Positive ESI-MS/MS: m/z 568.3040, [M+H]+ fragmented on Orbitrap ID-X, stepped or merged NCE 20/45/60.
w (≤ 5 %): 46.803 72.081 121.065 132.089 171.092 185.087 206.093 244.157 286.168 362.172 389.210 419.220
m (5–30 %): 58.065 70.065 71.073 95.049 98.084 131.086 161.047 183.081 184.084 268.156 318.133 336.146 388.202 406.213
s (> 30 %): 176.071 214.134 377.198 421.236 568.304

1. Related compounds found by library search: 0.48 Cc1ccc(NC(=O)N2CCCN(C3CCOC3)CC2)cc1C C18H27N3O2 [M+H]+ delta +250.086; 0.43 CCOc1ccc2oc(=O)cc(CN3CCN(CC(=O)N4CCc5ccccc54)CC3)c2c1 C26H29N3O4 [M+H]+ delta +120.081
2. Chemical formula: C32H37N7O3
3. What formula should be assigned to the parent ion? C32H38N7O3+
4. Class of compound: Organoheterocyclic compounds > Diazinanes > Piperazines
5. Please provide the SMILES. COc1ccc(N(C(=O)Nc2c(C)cccc2C)c2cc(Nc3ccc(N4CCN(C)CC4)cc3)ncn2)c(OC)c1
6. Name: HG-9-91-01
